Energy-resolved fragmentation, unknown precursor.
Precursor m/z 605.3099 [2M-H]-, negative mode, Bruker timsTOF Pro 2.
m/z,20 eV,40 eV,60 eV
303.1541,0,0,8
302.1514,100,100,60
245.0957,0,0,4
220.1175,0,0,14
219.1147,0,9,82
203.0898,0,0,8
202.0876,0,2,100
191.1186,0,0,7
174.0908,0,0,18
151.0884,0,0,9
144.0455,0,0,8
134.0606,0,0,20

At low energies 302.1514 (C16H20N3O3-) dominates the spectrum; 202.0876 (C12H12NO2-) does so at high energies.
FRAGMENTS: 302.1514 C16H20N3O3-; 219.1147 C12H15N2O2-; 202.0876 C12H12NO2-; 174.0908 C11H12NO-; 134.0606 C8H8NO-
FORMULA: C16H21N3O3
SMILES: C=CCNC(=O)NC(C)c1ccc2c(c1)OC(CC)C(=O)N2
